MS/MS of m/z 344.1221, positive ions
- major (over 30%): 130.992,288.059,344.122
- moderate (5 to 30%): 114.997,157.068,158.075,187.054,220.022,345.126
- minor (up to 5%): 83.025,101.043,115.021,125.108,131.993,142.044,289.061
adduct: [M+H]+
candidate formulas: C14H27Cl2NO2S (+2.5 ppm), C13H21N5O2S2 (+3.4 ppm), C13H21F3NO4P (-3.5 ppm); 71 CHNOPSFCl formulas within 10 ppm
formula: C13H21N5O2S2
precursor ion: C13H22N5O2S2+
fragments: 288.059 C9H14N5O2S2+, 187.054 C7H11N2O2S+, 158.075 C6H12N3S+, 130.992 C3H3N2O2S+, 114.997 C3H3N2OS+
neutral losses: C4H8 (butene) to 288.059
groups: sulfonamide; pyrazole
smiles: CC(C)Cc1nnc(NS(=O)(=O)c2cnn(C(C)(C)C)c2)s1
instrument: Bruker timsTOF Pro 2
collision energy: 20/40/60 eV combined
